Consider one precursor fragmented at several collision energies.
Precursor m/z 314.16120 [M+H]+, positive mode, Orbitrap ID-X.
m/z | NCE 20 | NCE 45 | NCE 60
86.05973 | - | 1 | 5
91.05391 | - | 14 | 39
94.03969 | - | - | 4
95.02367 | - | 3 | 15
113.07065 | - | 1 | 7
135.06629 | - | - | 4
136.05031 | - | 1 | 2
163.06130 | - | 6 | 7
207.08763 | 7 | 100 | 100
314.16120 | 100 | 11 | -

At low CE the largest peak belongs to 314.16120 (C16H20N5O2+); by high CE, 207.08763 (C9H11N4O2+) is largest.
1. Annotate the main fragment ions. 207.08763 C9H11N4O2+, 91.05391 C7H7+
2. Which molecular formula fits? C16H19N5O2
3. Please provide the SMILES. Nc1nc(N2CCOCC2)ncc1C(=O)NCc1ccccc1
4. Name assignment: 4-AMINO-N-BENZYL-2-(MORPHOLIN-4-YL)PYRIMIDINE-5-CARBOXAMIDE
